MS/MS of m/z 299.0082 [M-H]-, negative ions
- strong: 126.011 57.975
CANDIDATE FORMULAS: C12H13ClN2OS2 (-1.0 ppm), C8H12O10S (+1.2 ppm), C9H11ClF2N2O3S (+2.6 ppm), C10H14Cl2O6 (-4.2 ppm); 44 CHNOPSFCl formulas within 5 ppm
FORMULA: C12H13ClN2OS2
SMILES: O=C(CCSC1=NCCS1)Nc1ccccc1Cl
NAME: N-(2-chlorophenyl)-3-(4,5-dihydro-1,3-thiazol-2-ylsulfanyl)propanamide
INSTRUMENT: Orbitrap ID-X
COLLISION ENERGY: NCE 60%
